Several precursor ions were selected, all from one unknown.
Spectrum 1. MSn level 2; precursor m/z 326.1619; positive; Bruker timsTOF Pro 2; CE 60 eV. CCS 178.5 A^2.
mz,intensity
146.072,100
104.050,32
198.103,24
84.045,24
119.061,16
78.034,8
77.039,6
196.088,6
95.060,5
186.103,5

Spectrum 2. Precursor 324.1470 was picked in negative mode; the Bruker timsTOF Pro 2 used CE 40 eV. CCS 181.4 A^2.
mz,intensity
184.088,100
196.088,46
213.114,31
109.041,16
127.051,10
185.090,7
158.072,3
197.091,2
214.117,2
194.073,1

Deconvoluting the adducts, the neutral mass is 325.1546 from 326.1619 as [M+H]+; 325.1543 from 324.1470 as [M-H]-.
- Predicted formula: C17H19N5O2
- Formula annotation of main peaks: from the [M+H]+ precursor, 198.103 C12H12N3+; 146.072 C8H8N3+; 119.061 C7H7N2+; 104.050 C7H6N+; 84.045 C4H6NO+
- Resolved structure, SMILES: O=C1CCC(C(=O)N2CCCC2c2nc(-c3ccccc3)n[nH]2)N1
- Name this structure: 5-[2-(3-phenyl-1H-1,2,4-triazol-5-yl)pyrrolidine-1-carbonyl]pyrrolidin-2-one
